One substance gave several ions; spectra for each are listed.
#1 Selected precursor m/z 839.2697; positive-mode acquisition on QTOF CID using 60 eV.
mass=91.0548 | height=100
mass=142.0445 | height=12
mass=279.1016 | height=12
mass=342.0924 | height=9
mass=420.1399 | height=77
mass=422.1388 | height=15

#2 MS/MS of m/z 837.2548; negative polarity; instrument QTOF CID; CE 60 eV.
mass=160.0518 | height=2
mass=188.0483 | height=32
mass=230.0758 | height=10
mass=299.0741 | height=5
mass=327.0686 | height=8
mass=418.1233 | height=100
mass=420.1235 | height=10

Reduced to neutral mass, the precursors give 419.1312 from 839.2697 as [2M+H]+; 419.1310 from 837.2548 as [2M-H]-.
1. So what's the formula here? C23H21N3O3S
2. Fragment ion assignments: from the [2M+H]+ precursor, 142.0445 C5H8N3S+; 91.0548 C7H7+
3. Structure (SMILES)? Cc1c(O)ccc2c(CSc3nnc(C4CC4)n3Cc3ccccc3)cc(=O)oc12
